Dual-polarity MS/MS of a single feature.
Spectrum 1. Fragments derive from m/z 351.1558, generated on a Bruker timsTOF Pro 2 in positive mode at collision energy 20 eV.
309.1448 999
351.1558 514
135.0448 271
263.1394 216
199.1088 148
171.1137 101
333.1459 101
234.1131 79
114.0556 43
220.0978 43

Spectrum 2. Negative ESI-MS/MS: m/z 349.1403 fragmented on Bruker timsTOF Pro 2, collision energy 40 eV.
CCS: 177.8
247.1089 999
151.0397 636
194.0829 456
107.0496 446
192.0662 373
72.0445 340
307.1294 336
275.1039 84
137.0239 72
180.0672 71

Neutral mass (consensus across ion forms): 350.1485 from 351.1558 as [M+H]+, 350.1476 from 349.1403 as [M-H]-
formula	C17H22N2O6
fragments	from the [M+H]+ precursor, 309.1448 C15H21N2O5+, 263.1394 C14H19N2O3+, 199.1088 C9H15N2O3+, 171.1137 C8H15N2O2+, 135.0448 C8H7O2+
name	2-(N-{[4-(3-methoxybenzoyl)morpholin-2-yl]methyl}acetamido)acetic acid
smiles	COc1cccc(C(=O)N2CCOC(CN(CC(=O)O)C(C)=O)C2)c1
